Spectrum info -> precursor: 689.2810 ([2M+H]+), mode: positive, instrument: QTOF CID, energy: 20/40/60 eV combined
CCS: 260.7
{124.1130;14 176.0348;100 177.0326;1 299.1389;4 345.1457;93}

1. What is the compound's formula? C18H20N2O5
2. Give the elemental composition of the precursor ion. C36H41N4O10+
3. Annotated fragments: 345.1457 C18H21N2O5+, 299.1389 C17H19N2O3+, 176.0348 C9H6NO3+, 124.1130 C8H14N+
4. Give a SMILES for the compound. O=C1COc2cc(C(=O)N3C(C(=O)O)CC4CCCCC43)ccc2N1
